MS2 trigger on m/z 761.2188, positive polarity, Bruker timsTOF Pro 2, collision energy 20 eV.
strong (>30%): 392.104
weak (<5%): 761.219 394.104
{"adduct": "[2M+Na]+", "neutral_mass": "369.1147", "formula": "C19H19N3O3S"}
